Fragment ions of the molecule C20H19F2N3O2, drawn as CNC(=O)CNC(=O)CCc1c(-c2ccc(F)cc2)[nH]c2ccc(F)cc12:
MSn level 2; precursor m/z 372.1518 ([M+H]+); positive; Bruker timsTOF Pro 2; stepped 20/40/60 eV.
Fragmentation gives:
242.0782:100[C15H10F2N+] 215.0667:11 222.0722:10 89.0710:9[C3H9N2O+] 214.0596:7 241.0694:5[C15H9F2N+] 240.0624:4[C15H8F2N+] 195.0612:4 341.1099:3[C19H15F2N2O2+]
CCS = 177.5
